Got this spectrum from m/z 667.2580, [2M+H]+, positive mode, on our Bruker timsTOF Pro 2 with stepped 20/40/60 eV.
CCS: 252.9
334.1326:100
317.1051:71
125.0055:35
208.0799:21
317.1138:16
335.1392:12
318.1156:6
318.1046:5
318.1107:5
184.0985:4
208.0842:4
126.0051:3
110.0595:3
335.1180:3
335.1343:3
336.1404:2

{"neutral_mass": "333.1259", "formula": "C15H19N5O2S", "rdbe": "9", "smiles": "Cc1csc(C(=O)N2CCC(n3cnc(C(N)=O)c3N)CC2)c1"}
